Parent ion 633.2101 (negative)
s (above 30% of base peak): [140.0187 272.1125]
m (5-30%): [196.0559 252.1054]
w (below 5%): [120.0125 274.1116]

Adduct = [2M-H]-
Neutral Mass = 317.1097
Formula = C14H20FNO4S
Rdbe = 5
Smiles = Cc1cc(C)c(S(=O)(=O)N(C)CCF)c(C)c1CC(=O)O
Instrument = Bruker timsTOF Pro 2
Collision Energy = 40 eV
Ccs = 246.8
